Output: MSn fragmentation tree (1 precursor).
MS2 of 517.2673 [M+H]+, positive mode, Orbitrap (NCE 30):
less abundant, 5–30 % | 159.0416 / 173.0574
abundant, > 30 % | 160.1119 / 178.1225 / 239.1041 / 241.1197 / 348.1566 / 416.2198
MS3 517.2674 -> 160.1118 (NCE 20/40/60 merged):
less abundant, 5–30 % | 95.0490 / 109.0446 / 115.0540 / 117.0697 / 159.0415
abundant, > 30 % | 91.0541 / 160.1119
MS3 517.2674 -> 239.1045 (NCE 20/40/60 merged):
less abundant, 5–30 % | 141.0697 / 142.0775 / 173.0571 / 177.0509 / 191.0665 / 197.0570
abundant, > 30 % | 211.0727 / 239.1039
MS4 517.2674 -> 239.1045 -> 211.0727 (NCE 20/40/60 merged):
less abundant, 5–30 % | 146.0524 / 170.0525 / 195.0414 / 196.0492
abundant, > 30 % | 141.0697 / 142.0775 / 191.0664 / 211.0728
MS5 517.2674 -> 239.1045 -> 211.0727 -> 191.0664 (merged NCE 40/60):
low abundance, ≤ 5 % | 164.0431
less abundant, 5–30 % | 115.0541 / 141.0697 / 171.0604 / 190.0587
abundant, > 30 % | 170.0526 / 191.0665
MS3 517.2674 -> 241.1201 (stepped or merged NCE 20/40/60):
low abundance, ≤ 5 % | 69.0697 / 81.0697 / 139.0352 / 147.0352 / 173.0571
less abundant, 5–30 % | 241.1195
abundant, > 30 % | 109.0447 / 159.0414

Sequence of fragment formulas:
C29H36F3N2O3+ -(C18H22F3NO3)-> C11H14N+
C29H36F3N2O3+ -(C15H22N2O3)-> C14H14F3+ -(C2H4)-> C12H10F3+ -(FH)-> C12H9F2+
C29H36F3N2O3+ -(C15H20N2O3)-> C14H16F3+
{"formula": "C29H35F3N2O3", "class": "Benzene and substituted derivatives / Trifluoromethylbenzenes", "name": "Siponimod", "smiles": "c1c(C(C)=NOCc2ccc(C3CCCCC3)c(C(F)(F)F)c2)ccc(CN2CC(C(=O)O)C2)c1CC"}
